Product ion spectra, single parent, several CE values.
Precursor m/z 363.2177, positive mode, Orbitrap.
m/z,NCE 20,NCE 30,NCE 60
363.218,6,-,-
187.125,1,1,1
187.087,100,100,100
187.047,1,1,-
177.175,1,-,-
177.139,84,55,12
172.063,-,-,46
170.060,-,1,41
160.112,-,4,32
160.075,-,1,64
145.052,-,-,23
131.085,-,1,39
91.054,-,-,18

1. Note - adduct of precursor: [M+H]+
2. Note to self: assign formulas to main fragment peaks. 187.087 C11H11N2O+, 177.139 C11H17N2+, 172.063 C10H8N2O+, 170.060 C11H8NO+, 160.112 C11H14N+, 131.085 C10H11+, 91.054 C7H7+
3. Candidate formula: C22H26N4O
4. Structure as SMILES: COc1ccc(-c2[nH]ncc2CN2CC(CN)C(c3ccccc3)C2)cc1
